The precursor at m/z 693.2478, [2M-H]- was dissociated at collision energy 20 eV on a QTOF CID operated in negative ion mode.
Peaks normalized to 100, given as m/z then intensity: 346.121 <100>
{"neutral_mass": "347.1270", "formula": "C20H17N3O3", "fragments": "346.121 C20H16N3O3-"}
